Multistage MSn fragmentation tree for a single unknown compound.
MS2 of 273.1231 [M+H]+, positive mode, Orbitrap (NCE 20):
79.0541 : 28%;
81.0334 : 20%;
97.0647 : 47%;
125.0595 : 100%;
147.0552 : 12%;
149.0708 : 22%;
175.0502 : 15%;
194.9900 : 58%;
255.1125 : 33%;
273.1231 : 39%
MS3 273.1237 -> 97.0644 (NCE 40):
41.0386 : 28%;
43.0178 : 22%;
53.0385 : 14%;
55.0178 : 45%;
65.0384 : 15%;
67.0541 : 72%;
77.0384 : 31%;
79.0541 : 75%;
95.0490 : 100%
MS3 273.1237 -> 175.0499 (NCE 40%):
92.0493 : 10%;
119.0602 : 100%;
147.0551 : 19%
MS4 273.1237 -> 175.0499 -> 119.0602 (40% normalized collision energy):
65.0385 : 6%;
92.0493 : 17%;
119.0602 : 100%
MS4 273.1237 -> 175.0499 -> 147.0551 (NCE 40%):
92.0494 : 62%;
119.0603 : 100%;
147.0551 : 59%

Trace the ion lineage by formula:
C15H17N2O3+ -(C9H8N2O2)-> C6H9O+
C15H17N2O3+ -(C6H10O)-> C9H7N2O2+ -(C2O2)-> C7H7N2+
C15H17N2O3+ -(C6H10O)-> C9H7N2O2+ -(CO)-> C8H7N2O+
{"formula": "C15H16N2O3", "smiles": "O=C1CN(C(=O)C2CC3CCC2O3)c2ccccc2N1"}
